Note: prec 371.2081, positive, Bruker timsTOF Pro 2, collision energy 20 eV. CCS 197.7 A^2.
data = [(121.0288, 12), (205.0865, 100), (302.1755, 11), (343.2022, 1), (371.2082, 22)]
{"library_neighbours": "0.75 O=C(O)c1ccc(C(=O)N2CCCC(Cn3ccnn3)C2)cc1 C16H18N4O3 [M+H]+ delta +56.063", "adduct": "[M+H]+", "candidate_formulas": "C20H26N4O3 (+0.9 ppm), C14H27N8O2P (+3.7 ppm), C15H35ClN4S2 (+4.5 ppm), C11H31N8O2PS (-5.4 ppm), C8H23F5N10O (+8.6 ppm); 56 CHNOPSFCl formulas within 10 ppm", "formula": "C20H26N4O3", "precursor_ion": "C20H27N4O3+", "fragments": "302.1755 C18H24NO3+, 205.0865 C12H13O3+, 121.0288 C7H5O2+", "smiles": "O=C(c1ccc(OC2CCOCC2)cc1)N1CCCC(Cn2ccnn2)C1"}
